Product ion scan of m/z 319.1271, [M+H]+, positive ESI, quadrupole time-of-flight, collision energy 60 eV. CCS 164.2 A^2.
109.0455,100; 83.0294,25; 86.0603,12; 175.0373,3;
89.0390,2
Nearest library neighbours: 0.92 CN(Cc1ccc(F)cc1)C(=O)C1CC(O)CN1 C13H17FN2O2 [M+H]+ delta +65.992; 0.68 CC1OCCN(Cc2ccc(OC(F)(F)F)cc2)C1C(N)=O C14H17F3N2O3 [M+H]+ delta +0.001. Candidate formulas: C14H17F3N2O3 (+2.2 ppm), C18H20FO2P (+4.2 ppm), C11H21F3N2O3S (-8.4 ppm); 56 CHNOPSFCl formulas within 10 ppm. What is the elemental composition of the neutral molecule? C14H17F3N2O3. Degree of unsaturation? 6. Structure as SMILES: CN(Cc1ccccc1OC(F)(F)F)C(=O)C1CNCCO1.
